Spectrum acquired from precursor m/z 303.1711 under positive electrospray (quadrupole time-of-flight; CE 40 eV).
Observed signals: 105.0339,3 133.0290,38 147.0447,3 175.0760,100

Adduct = [M+H]+
Formula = C17H22N2O3
Groups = amide, benzene ring, pyrrolidine
Smiles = CC1(C)COc2c(C(=O)N3CCC(CC(N)=O)C3)cccc21
